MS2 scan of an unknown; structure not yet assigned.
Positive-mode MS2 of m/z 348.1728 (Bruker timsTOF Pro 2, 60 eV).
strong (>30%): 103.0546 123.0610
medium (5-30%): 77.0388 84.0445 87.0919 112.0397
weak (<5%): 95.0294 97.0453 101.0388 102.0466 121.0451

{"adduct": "[M+H]+", "formula": "C18H22FN3O3", "smiles": "CC(c1ccccc1F)N1CCN(C(=O)CN2C(=O)CCC2=O)CC1"}
